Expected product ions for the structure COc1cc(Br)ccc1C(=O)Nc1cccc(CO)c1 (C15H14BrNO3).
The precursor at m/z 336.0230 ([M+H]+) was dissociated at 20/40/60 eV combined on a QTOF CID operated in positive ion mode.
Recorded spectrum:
318.013|1000; 212.956|994; 239.095|914; 132.045|483; 224.071|313; 169.936|300; 154.950|261; 196.076|179
